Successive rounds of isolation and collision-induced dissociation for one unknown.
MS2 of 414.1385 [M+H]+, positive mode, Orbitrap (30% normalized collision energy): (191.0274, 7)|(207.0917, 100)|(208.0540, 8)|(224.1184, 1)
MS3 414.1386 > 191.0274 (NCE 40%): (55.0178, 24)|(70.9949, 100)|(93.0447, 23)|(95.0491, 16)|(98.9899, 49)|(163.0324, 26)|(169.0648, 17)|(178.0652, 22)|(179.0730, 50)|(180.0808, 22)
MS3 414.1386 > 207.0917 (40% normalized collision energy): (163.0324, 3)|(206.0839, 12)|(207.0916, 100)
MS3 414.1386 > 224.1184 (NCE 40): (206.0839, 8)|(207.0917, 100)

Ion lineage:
C23H20N5OS+ -(C14H13N3)-> C9H7N2OS+
C23H20N5OS+ -(C9H9N3OS)-> C14H11N2+
C23H20N5OS+ -(C9H6N2OS)-> C14H14N3+
Neutral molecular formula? C23H19N5OS. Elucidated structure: O=C(Cc1csc(-n2cccc2)n1)NC(c1ccccc1)c1nc2ccccc2[nH]1. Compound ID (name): N-[1H-benzimidazol-2-yl(phenyl)methyl]-2-[2-(1H-pyrrol-1-yl)-1,3-thiazol-4-yl]acetamide.
